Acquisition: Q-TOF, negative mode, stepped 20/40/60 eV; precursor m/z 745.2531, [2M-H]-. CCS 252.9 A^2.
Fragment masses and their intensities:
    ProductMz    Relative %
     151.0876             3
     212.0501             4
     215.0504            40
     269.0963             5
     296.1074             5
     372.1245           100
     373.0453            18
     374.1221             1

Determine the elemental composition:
C15H23N3O6S
Can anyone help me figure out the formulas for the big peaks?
296.1074 C13H18N3O3S-; 269.0963 C12H17N2O3S-; 212.0501 C8H10N3O2S-
List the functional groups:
carboxylic acid; methoxy; sulfonamide; pyrrolidine; pyrazole
Which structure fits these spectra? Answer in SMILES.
COCC1(C(=O)O)CCCN1S(=O)(=O)c1cnn(C2CCOCC2)c1
